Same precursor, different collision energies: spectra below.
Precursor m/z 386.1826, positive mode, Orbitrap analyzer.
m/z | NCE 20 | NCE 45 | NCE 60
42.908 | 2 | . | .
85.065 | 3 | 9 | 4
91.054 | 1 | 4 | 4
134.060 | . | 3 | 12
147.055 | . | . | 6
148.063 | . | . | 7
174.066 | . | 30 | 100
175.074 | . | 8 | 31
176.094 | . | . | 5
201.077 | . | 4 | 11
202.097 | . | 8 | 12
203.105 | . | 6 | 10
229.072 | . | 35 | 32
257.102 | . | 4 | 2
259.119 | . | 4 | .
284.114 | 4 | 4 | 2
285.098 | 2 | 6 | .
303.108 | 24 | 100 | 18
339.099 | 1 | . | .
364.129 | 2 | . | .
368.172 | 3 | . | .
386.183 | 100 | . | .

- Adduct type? [M+H]+
- Label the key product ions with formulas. 229.072 C11H9N4O2+; 201.077 C10H9N4O+; 134.060 C8H8NO+
- What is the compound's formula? C19H23N5O4
- 2D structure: c1(N2CCn3c2nnc(C(=O)NCC2CCCO2)c3=O)ccc(OCC)cc1
